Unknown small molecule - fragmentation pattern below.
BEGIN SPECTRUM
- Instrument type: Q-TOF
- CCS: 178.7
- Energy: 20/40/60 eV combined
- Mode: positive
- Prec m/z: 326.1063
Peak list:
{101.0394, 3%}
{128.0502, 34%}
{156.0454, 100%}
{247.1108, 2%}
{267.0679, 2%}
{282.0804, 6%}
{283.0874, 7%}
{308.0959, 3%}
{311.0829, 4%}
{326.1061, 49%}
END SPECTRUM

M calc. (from [M+H]+): 326.1063 - 1.0073 = 325.0990 Da
Of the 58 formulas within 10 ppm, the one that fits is C18H16ClN3O (+2.6 ppm, RDBE 12).
Identify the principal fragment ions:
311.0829 C17H14ClN3O+, loss of a methyl radical (CH3)
282.0804 C16H13ClN3+, loss of C2H4O
156.0454 C10H6NO+, loss of C8H11ClN2
128.0502 C9H6N+, loss of C9H11ClN2O
101.0394 C8H5+, loss of C10H12ClN3O
Fragment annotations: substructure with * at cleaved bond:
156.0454 *C(=O)c1cccc2cccnc12
128.0502 *c1cccc2cccnc12
Verdict: CN(C)c1cc(NC(=O)c2cccc3cccnc23)ccc1Cl (formula C18H16ClN3O).
